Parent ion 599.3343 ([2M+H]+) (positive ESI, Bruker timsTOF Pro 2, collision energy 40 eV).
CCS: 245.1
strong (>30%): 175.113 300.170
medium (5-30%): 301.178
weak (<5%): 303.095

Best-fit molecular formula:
C17H21N3O2
Structure, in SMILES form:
COc1ccc(C2(C(=O)NCc3cc[nH]n3)CCCC2)cc1
